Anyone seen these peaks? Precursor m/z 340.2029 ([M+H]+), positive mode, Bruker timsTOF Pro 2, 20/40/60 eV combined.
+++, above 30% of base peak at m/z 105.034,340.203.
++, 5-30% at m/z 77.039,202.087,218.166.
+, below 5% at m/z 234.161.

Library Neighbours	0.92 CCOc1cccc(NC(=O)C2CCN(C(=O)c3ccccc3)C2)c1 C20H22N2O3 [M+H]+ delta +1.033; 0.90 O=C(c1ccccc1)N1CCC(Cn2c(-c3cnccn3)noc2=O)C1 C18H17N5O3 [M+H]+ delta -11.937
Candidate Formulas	C18H30NO3P (-2.1 ppm), C20H25N3O2 (+2.8 ppm), C16H31ClFNO3 (-6.0 ppm), C15H25F4N3O (+6.6 ppm), C10H29N9S2 (-9.2 ppm); 29 CHNOPSFCl formulas within 10 ppm
Formula	C20H25N3O2
Fragments	218.166 C13H20N3+, 105.034 C7H5O+, 77.039 C6H5+
Diagnostic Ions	105.034 = benzoyl; 77.039 = phenyl
Rdbe	10
Smiles	N#CC1(CNC(=O)C2CCN(C(=O)c3ccccc3)C2)CCCCC1
